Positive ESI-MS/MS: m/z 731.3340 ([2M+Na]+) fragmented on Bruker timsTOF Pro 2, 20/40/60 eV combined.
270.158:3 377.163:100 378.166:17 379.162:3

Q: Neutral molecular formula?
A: C16H26N4O3S
Q: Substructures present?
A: amide; sulfonamide; pyrazole
Q: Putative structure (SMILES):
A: CS(=O)(=O)N1CCc2c(cnn2C)C1C(=O)NCCCC1CCC1
Q: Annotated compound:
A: N-(3-cyclobutylpropyl)-5-methanesulfonyl-1-methyl-1H,4H,5H,6H,7H-pyrazolo[4,3-c]pyridine-4-carboxamide
